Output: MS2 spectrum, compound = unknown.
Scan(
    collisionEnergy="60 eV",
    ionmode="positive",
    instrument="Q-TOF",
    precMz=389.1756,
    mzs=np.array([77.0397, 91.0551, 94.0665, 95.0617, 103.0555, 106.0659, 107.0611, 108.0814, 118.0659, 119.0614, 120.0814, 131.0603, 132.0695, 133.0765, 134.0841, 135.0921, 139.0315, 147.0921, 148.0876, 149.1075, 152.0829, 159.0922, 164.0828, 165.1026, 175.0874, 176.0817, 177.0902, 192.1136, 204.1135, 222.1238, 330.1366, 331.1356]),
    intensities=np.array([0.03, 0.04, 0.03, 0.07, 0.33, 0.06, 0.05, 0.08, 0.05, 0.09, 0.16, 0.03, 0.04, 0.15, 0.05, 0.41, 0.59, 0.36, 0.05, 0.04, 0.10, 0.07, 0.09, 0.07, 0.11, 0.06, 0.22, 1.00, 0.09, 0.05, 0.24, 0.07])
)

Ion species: [M+H]+. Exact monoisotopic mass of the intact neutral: 388.1666. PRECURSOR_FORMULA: C20H26ClN4O2+. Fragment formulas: 192.1136 C10H14N3O+; 147.0921 C9H11N2+; 139.0315 C8H8Cl+; 135.0921 C8H11N2+; 103.0555 C8H7+. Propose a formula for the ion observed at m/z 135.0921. C8H11N2+. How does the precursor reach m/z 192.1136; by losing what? C10H12ClNO. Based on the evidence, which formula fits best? C20H25ClN4O2. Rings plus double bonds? 10. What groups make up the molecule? amide, secondary amine, benzene ring, imidazole, aryl chloride. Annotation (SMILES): CC(NC(=O)Cn1cnc2c1CCNC21CCOCC1)c1ccc(Cl)cc1.
